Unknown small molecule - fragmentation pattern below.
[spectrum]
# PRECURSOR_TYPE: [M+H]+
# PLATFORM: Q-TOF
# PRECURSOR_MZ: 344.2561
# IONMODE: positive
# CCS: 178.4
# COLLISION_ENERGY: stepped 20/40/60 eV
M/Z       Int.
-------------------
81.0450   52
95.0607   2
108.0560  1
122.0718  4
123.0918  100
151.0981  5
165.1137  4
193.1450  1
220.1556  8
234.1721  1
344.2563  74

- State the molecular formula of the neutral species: C18H29N7
- Which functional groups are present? tertiary amine; aniline nitrogen; pyrazole; pyrimidine
- SMILES: CCCn1cc(CN2CCCN(c3ccnc(N(C)C)n3)CC2)cn1
